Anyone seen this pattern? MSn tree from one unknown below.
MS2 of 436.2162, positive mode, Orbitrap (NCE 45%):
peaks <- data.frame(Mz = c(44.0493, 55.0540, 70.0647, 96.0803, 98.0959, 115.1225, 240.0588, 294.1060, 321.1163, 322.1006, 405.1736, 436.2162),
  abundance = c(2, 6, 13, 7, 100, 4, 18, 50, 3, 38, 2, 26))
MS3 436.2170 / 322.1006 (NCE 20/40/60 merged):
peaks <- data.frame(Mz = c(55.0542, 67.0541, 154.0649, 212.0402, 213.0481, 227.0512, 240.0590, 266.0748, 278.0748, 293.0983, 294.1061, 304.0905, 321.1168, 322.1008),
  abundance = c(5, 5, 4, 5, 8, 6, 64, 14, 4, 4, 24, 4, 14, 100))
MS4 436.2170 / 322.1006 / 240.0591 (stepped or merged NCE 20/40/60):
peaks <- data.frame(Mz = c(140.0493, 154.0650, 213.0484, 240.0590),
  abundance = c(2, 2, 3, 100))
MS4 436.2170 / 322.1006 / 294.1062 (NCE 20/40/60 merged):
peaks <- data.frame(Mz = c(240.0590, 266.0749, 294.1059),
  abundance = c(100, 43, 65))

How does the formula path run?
C24H30N5OS+, minus C6H14N2 gives C18H16N3OS+, minus C5H6O gives C13H10N3S+
C24H30N5OS+, minus C6H14N2 gives C18H16N3OS+, minus CO gives C17H16N3S+
{"adduct": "[M+H]+", "formula": "C24H29N5OS", "smiles": "CN1CCC(NC(=O)C2CCN(c3nc4ccc(-c5ccccc5)nc4s3)CC2)CC1", "name": "N-(1-METHYLPIPERIDIN-4-YL)-1-{5-PHENYL-[1,3]THIAZOLO[5,4-B]PYRIDIN-2-YL}PIPERIDINE-4-CARBOXAMIDE"}
